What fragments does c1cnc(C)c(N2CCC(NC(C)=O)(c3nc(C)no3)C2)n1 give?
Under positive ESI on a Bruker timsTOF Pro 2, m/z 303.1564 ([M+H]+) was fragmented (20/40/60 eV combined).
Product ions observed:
(83.025,5) [C3H3N2O+],(93.046,6) [C5H5N2+],(95.061,6) [C5H7N2+],(110.066,5),(120.057,3) [C6H6N3+],(122.072,10) [C6H8N3+],(133.074,3),(134.073,4) [C7H8N3+],(136.088,4) [C7H10N3+],(145.065,2),(148.084,2),(160.088,18) [C9H10N3+],(162.098,2),(177.115,22) [C9H13N4+],(178.112,3),(188.083,3) [C10H10N3O+],(219.125,9) [C11H15N4O+],(244.121,7) [C12H14N5O+],(261.147,14) [C12H17N6O+],(303.157,100) [C14H19N6O2+]
